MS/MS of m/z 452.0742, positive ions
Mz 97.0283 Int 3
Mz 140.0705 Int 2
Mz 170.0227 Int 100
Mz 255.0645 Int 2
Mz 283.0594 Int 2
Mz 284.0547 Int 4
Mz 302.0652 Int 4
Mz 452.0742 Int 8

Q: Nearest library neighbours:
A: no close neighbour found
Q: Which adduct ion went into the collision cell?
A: [M+H]+
Q: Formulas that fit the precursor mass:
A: C12H19Cl2F3N7O2P (+0.5 ppm), C16H22ClF4NO3S2 (+0.8 ppm), C13H18ClN7O7S (-1.7 ppm), C25H8F3N5O (-2.6 ppm), C14H18F4NO9P (+3.1 ppm); 166 CHNOPSFCl formulas within 5 ppm
Q: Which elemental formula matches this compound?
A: C13H18ClN7O7S
Q: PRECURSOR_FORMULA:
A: C13H19ClN7O7S+
Q: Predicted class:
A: Nucleosides, nucleotides, and analogues > Purine nucleosides
Q: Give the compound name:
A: Ascamycin
Q: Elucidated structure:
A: CC(N)C(=O)NS(=O)(=O)OCC1OC(n2cnc3c(N)nc(Cl)nc32)C(O)C1O
Q: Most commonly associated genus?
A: Streptomyces
Q: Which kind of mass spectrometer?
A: Orbitrap ID-X
Q: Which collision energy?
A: 15% (normalized)
